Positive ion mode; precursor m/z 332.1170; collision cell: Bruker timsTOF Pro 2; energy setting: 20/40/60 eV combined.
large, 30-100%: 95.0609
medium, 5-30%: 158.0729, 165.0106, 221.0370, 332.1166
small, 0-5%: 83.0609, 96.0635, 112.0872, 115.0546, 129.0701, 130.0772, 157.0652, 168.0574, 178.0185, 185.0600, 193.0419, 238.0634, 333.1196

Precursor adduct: [M+H]+
Precursor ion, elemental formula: C17H19ClN3O2+
What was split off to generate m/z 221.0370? C5H9N3
Based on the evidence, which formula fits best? C17H18ClN3O2
Structure, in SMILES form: Cc1[nH]cnc1CNC(=O)C1CC12CCOc1ccc(Cl)cc12
